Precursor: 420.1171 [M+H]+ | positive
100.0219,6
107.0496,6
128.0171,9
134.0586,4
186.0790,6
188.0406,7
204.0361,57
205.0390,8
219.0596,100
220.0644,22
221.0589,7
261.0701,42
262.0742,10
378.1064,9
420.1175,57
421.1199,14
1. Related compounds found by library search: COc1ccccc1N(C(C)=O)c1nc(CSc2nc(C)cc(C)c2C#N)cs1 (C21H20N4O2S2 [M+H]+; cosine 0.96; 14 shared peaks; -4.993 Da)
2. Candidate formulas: C18H21N5O3S2 (+3.0 ppm), C18H21F4N3S2 (-3.5 ppm), C16H26ClF3NO2PS (+8.5 ppm); 205 CHNOPSFCl formulas within 10 ppm
3. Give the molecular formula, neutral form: C18H21N5O3S2
4. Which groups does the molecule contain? amide, methoxy, thioether, benzene ring, thiazole
5. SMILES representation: CCCn1c(SCc2csc(N(C(C)=O)c3ccccc3OC)n2)n[nH]c1=O
6. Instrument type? Bruker timsTOF Pro 2
7. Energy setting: 20/40/60 eV combined
8. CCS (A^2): 190.6
